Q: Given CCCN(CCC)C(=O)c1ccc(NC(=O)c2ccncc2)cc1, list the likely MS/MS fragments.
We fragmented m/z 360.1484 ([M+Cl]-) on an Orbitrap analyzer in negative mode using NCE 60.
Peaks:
above 30% of base peak: 324.1718 [C19H22N3O2-], 41.9980 [CNO-], 92.0499 [C6H6N-]
5-30%: 245.1292 [C14H17N2O2-], 196.0634, 294.1245 [C17H16N3O2-], 118.0292 [C7H4NO-], 78.0342, 203.0815, 252.0757, 210.0795, 282.1244 [C16H16N3O2-]
